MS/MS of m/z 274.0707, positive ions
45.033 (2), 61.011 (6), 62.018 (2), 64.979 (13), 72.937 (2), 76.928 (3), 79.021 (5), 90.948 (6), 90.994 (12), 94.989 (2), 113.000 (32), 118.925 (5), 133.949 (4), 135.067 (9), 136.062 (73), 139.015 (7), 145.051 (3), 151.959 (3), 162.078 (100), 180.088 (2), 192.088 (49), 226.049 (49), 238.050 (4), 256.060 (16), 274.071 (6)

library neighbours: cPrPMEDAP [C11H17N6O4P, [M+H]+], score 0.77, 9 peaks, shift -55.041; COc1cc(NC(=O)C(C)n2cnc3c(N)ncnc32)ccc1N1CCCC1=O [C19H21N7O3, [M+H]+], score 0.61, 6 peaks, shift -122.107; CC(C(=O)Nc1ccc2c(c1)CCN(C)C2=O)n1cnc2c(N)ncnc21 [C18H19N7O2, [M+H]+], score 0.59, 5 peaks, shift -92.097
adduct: [M+H]+
neutral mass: 273.0627
formula: C8H12N5O4P
precursor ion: C8H13N5O4P+
rdbe: 6
class: Purines and purine derivatives
name: Adefovir
smiles: Nc1ncnc2c1ncn2CCOCP(=O)(O)O
instrument: Orbitrap ID-X
collision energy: NCE 45
